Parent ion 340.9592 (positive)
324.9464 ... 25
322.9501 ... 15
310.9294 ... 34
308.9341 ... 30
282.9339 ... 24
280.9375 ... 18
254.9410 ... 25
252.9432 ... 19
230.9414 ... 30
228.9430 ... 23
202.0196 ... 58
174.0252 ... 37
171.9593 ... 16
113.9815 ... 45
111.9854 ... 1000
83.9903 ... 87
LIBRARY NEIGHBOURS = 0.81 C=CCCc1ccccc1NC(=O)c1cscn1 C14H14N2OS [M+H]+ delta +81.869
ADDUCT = [M+H]+
NEUTRAL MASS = 339.9517
FORMULA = C12H9BrN2O3S
PRECURSOR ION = C12H10BrN2O3S+
FRAGMENTS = 202.0196 C10H6N2OS+, 174.0252 C9H6N2S+, 111.9854 C4H2NOS+, 83.9903 C3H2NS+
RDBE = 9
SMILES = COC(=O)c1cc(NC(=O)c2cscn2)ccc1Br
INSTRUMENT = Bruker timsTOF Pro 2
COLLISION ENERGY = 40 eV
CCS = 167.6
